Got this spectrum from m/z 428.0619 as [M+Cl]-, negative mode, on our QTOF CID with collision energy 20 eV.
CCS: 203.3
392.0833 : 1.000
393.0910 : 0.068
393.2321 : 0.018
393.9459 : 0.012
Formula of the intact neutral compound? C18H20ClN3O3S
What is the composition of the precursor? C18H20Cl2N3O3S-
Write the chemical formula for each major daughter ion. 393.0910 C18H20ClN3O3S-, 392.0833 C18H19ClN3O3S-
Molecular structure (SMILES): O=C(O)CC(NC(=O)C1CCN(c2ccc(Cl)cn2)CC1)c1cccs1
Can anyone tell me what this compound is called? 3-{[1-(5-chloropyridin-2-yl)piperidin-4-yl]formamido}-3-(thiophen-2-yl)propanoic acid
